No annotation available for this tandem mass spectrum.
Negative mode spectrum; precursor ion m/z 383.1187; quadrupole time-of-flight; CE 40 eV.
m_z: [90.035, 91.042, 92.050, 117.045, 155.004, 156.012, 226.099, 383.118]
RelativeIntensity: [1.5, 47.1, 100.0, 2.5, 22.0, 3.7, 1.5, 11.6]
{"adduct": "[M-H]-", "neutral_mass": "384.1256", "precursor_ion": "C19H19N4O3S-", "fragments": "156.012 C6H6NO2S-, 92.050 C6H6N-, 91.042 C6H5N-", "formula": "C19H20N4O3S", "rdbe": "12", "groups": "amide, aniline nitrogen, sulfonamide, benzene ring, pyridine, piperidine, imidazole", "smiles": "O=C(c1cn2ccccc2n1)N1CCCC(S(=O)(=O)Nc2ccccc2)C1"}
